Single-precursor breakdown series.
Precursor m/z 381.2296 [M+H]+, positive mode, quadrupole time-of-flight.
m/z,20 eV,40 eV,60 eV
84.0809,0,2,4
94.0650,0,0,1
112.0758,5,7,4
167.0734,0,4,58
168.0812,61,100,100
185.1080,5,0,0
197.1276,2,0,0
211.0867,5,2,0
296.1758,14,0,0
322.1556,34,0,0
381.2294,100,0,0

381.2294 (C22H29N4O2+) rules the low-energy spectrum, and 168.0812 (C12H10N+) rules the high-energy one.
{"fragments": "322.1556 C19H20N3O2+, 296.1758 C18H22N3O+, 168.0812 C12H10N+, 167.0734 C12H9N+", "formula": "C22H28N4O2", "smiles": "CC(C)NC(=O)N1CCC(C(=O)NC(c2ccccc2)c2ccccn2)CC1"}
